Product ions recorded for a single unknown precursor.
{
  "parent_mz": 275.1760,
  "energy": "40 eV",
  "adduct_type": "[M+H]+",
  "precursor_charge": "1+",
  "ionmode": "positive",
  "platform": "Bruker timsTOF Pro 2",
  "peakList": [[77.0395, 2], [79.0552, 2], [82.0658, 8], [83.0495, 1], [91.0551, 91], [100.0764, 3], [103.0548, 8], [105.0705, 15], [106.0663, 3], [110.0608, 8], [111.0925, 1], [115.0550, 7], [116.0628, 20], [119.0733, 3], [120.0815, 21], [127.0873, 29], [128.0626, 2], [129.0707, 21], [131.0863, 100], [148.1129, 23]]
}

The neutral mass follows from [M+H]+ as 275.1760 - 1.0073 = 274.1687 Da.
8 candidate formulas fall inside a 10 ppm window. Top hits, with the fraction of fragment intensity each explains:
C9H22N8S -0.3 ppm, 37%
C13H23FN2O3 -2.0 ppm, 14%
C16H22N2O2 +2.2 ppm, 97%
C9H19FN8O +7.8 ppm, 94%
C16H22N2O2 was retained as the molecular formula: +2.2 ppm, RDBE 7, best fragment agreement.
The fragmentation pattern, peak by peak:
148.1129 C10H14N+, loss of C6H9NO2
131.0863 C10H11+, loss of C6H12N2O2
129.0707 C10H9+, loss of C6H14N2O2
127.0873 C6H11N2O+, loss of C10H12O
91.0551 C7H7+, loss of C9H16N2O2; benzyl/tropylium
Explained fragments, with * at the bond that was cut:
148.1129 *CCC(CN*)c1ccccc1
131.0863 *CCC(C*)c1ccccc1
129.0707 *CCC(C*)c1ccccc1
127.0873 *NC(=O)CC(C)(C)C#N
The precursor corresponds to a C16H22N2O2 species with structure CC(C)(C#N)CC(=O)NCC(CCO)c1ccccc1.
